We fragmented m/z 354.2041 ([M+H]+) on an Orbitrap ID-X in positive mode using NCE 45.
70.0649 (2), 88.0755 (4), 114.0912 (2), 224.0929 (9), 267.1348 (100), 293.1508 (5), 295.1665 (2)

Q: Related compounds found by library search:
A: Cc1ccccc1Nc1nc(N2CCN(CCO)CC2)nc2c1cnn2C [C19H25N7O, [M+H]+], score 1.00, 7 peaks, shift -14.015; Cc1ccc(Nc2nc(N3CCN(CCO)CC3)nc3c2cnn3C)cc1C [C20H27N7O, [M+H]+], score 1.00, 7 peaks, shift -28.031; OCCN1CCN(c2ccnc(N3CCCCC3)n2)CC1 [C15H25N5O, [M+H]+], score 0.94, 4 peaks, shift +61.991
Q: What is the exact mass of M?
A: 353.1964
Q: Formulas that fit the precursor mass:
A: C18H23N7O (+1.2 ppm), C15H24FN7O2 (-2.1 ppm), C17H36ClNS2 (-2.7 ppm), C17H27F4NO2 (-2.7 ppm), C10H27N9O3S (+3.0 ppm); 20 CHNOPSFCl formulas within 5 ppm
Q: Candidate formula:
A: C18H23N7O
Q: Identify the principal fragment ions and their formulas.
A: 293.1508 C16H17N6+, 267.1348 C14H15N6+, 224.0929 C12H10N5+, 88.0755 C4H10NO+
Q: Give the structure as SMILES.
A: Cn1ncc2c(Nc3ccccc3)nc(N3CCN(CCO)CC3)nc21
